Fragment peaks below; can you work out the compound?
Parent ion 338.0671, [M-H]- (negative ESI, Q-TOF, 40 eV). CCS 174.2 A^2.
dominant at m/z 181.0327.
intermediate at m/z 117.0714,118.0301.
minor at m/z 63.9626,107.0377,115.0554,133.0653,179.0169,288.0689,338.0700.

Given [M-H]-, one obtains M = 338.0671 + 1.0073 = 339.0744 Da.
My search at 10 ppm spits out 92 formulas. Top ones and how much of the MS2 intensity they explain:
C16H15F2NO3S +0.9 ppm, 100%
C11H13N7O4S -1.8 ppm, 100%
C10H17N3O8S +2.2 ppm, 100%
C13H16F3NO4S -2.5 ppm, 100%
Explained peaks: C16H15F2NO3S ties C11H13N7O4S. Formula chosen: C16H15F2NO3S (+0.9 ppm, RDBE 9).
Product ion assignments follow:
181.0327 C9H9O2S-, loss of C7H5F2NO
179.0169 C9H7O2S-, loss of C7H7F2NO
118.0301 C7H4NO-, loss of C9H10F2O2S
117.0714 C9H9-, loss of C7H5F2NO3S
63.9626 O2S-, loss of C16H14F2NO
The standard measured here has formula C16H15F2NO3S and structure O=S(=O)(Nc1ccccc1OC(F)F)c1ccc2c(c1)CCC2.
